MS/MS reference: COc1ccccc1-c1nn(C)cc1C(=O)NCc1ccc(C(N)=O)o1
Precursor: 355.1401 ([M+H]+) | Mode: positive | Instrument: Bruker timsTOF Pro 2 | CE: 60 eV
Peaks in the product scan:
mz:79.0185 ab:7 C5H3O+
mz:96.0447 ab:9 C5H6NO+
mz:124.0399 ab:8 C6H6NO2+
mz:146.0599 ab:6
mz:171.0552 ab:7 C10H7N2O+
mz:172.0642 ab:15 C10H8N2O+
mz:199.0502 ab:7 C11H7N2O2+
mz:200.0588 ab:100 C11H8N2O2+
CCS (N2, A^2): 183.6
